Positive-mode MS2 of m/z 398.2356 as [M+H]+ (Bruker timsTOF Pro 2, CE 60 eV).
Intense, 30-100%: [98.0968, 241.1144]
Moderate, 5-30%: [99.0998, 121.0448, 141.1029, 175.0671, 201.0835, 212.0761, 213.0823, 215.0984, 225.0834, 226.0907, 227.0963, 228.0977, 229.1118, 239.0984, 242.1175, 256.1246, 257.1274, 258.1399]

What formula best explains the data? C22H28FN5O
Ring/double-bond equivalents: 11
Key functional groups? secondary amine; urea; benzene ring; piperidine; pyrimidine; aryl fluoride
Write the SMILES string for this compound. O=C(NC1CCCCNC1)N1CCC(c2nccc(-c3ccc(F)cc3)n2)CC1
State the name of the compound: N-(azepan-3-yl)-4-[4-(4-fluorophenyl)pyrimidin-2-yl]piperidine-1-carboxamide
